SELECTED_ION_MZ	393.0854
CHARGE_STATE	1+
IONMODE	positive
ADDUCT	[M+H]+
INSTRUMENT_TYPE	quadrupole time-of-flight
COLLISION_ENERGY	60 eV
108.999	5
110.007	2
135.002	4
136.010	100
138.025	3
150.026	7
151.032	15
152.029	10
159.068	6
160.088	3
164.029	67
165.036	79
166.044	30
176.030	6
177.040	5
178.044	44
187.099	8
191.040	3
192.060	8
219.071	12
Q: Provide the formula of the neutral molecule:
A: C17H17FN4O2S2
Q: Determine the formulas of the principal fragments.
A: 166.044 C7H8N3S+
Q: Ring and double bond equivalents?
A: 11
Q: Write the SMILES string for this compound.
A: Cc1cccc(S(=O)(=O)N2CCN(c3ncnc4ccsc34)CC2)c1F
